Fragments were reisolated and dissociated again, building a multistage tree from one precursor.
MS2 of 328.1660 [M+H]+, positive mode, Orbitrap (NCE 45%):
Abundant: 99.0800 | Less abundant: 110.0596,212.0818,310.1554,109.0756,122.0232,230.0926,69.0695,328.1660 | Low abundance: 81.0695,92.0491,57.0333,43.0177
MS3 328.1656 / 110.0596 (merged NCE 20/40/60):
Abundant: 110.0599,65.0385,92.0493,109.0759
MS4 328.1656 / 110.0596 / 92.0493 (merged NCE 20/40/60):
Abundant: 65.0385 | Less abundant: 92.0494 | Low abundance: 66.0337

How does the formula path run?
C18H22N3O3+, minus C12H14N2O2 gives C6H8NO+, minus H2O gives C6H6N+
{"formula": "C18H21N3O3", "smiles": "Cc1cccc(NC(=O)c2ccc(OCC3CCOCC3)nc2)n1"}
